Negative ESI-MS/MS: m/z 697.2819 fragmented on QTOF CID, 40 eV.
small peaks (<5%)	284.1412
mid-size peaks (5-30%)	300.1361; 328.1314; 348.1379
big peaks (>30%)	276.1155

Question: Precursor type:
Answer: [2M-H]-
Question: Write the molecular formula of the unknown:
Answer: C17H20FN3O4
Question: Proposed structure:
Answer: n1c(C)c(C(=O)Nc2ccc(OC(C)C(=O)O)c(F)c2)cn1C(C)C
